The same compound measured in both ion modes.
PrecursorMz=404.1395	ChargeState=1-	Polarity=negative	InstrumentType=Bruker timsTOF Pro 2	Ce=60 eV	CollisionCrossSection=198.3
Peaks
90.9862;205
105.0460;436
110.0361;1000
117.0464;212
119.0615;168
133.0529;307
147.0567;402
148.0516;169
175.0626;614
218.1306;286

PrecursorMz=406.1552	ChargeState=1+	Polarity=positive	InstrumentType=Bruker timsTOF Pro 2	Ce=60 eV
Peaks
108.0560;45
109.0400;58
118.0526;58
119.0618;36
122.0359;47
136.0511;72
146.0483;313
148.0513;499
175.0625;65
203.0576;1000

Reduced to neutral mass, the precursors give 405.1468 from 404.1395 as [M-H]-; 405.1479 from 406.1552 as [M+H]+.
{"formula": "C18H23N5O4S", "fragments": "from the [M-H]- precursor, 218.1306 C12H16N3O-, 175.0626 C8H7N4O-, 147.0567 C8H7N2O-, 133.0529 C6H5N4-, 90.9862 C2H3O2S-", "smiles": "Cc1c(C(=O)N2CCS(=O)(=O)C3(CCCCC3)C2)cnn1-c1ccc(=O)[nH]n1"}
